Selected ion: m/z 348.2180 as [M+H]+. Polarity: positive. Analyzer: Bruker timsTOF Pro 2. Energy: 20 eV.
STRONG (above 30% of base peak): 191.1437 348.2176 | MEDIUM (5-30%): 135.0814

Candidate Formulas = C20H29NO4 (+3.1 ppm), C15H30ClN5O2 (+5.5 ppm), C20H30ClN3 (-6.1 ppm), C21H30FNS (+7.0 ppm), C15H27F2N5O2 (-7.4 ppm); 21 CHNOPSFCl formulas within 10 ppm
Formula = C20H29NO4
Smiles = CC(C)COc1ccc(C(C)(C)C(=O)N2CCC(C(=O)O)CC2)cc1
Name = 1-{2-methyl-2-[4-(2-methylpropoxy)phenyl]propanoyl}piperidine-4-carboxylic acid
